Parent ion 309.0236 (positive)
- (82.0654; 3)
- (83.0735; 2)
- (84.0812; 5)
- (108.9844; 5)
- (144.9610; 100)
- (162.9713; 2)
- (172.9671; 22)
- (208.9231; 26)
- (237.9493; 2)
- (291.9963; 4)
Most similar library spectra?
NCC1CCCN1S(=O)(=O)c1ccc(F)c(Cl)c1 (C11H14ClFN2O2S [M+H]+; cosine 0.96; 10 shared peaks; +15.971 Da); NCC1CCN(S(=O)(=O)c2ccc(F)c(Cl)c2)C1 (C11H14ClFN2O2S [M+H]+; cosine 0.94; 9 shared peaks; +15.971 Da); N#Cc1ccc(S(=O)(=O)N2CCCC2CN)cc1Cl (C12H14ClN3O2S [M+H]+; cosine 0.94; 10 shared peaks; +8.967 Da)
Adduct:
[M+H]+
What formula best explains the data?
C11H14Cl2N2O2S
Main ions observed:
208.9231 C6H3Cl2O2S+, 144.9610 C6H3Cl2+, 84.0812 C5H10N+
State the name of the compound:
1-[1-(3,5-dichlorobenzenesulfonyl)pyrrolidin-2-yl]methanamine
Output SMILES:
NCC1CCCN1S(=O)(=O)c1cc(Cl)cc(Cl)c1
Which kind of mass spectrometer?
Bruker timsTOF Pro 2
CE:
40 eV
CCS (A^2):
171.1
